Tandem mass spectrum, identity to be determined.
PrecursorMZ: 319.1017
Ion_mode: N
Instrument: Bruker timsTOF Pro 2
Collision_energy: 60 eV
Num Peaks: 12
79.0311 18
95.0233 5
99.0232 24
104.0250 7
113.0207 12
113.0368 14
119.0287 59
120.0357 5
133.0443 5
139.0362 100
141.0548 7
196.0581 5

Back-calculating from [M-H]-, 319.1017 + 1.0073 yields a neutral mass of 320.1090 Da.
Formula: C15H14F2N4O2, +1.5 ppm, RDBE 10 (one of 64 candidates at 10 ppm).
Can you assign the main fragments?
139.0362 C8H5F2-, loss of C7H8N4O2
119.0287 C8H4F-, loss of C7H9FN4O2
113.0207 C6H3F2-, loss of C9H10N4O2
104.0250 C5H2N3-, loss of C10H11F2NO2
99.0232 C8H3-, loss of C7H10F2N4O2
The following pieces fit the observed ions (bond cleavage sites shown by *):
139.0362 *C(C)c1ccc(F)c(F)c1
113.0207 *c1ccc(F)c(F)c1
These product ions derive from CC(CNC(=O)c1nccnc1C(N)=O)c1ccc(F)c(F)c1, molecular formula C15H14F2N4O2.
